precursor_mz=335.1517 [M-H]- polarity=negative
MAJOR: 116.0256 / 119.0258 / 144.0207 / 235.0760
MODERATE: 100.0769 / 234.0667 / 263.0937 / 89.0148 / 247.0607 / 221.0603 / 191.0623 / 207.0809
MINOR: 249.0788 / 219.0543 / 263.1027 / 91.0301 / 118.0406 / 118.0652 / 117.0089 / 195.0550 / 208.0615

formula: C19H20N4O2
fragments: 234.0667 C14H8N3O-; 144.0207 C7H2N3O-; 119.0258 C6H3N2O-; 116.0256 C6H2N3-; 100.0769 C5H10NO-
name: N-(5-cyanopyridin-2-yl)-4-[(N,2-dimethylpropanamido)methyl]benzamide
smiles: CC(C)C(=O)N(C)Cc1ccc(C(=O)Nc2ccc(C#N)cn2)cc1
instrument: Bruker timsTOF Pro 2
collision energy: 60 eV
ccs: 193.4
